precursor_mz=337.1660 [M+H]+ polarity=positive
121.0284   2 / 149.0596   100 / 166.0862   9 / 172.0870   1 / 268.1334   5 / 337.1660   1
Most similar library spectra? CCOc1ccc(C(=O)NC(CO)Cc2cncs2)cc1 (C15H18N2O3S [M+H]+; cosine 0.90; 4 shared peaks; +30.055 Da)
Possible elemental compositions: C19H20N4O2 (+0.3 ppm), C19H28OS2 (+1.7 ppm), C16H26F2O3S (+4.9 ppm); 23 CHNOPSFCl formulas within 5 ppm
Q: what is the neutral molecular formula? C19H20N4O2
State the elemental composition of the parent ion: C19H21N4O2+
Fragmentation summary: 268.1334 C17H18NO2+; 166.0862 C9H12NO2+; 149.0596 C9H9O2+
Single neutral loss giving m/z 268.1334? C2H3N3
Annotation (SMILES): CCOc1ccc(C(=O)NC(Cn2nccn2)c2ccccc2)cc1
Which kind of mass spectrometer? Orbitrap ID-X
Which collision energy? NCE 20%
